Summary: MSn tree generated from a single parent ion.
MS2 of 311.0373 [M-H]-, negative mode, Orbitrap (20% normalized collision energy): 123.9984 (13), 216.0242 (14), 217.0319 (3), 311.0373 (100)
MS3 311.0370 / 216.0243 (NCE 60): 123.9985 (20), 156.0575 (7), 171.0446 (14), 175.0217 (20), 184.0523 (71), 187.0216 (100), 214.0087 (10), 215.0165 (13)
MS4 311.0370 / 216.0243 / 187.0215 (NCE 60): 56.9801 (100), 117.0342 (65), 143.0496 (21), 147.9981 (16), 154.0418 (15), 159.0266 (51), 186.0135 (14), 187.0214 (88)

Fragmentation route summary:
C17H11O4S-, minus C5H3O2 gives C12H8O2S-, minus CHO gives C11H7OS-
1. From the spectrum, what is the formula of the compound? C17H12O4S
2. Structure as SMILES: O=C(Oc1ccc(Sc2ccc(O)cc2)cc1)c1ccco1
